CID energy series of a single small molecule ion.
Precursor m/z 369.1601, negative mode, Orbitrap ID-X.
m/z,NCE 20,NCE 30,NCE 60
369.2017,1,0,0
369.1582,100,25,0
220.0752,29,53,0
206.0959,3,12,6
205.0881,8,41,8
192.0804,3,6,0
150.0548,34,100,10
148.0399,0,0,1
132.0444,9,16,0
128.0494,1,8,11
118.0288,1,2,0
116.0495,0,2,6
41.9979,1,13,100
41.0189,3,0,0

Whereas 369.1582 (C24H21N2O2-) is the most intense fragment under gentle conditions, 41.9979 (CNO-) prevails under harsh ones.
adduct	[M-H]-
formula	C24H22N2O2
class	Organoheterocyclic compounds > Indoles and derivatives
smiles	[nH]1cc(C(CNC(=O)c2ccc(OC)cc2)c2ccccc2)c2ccccc12
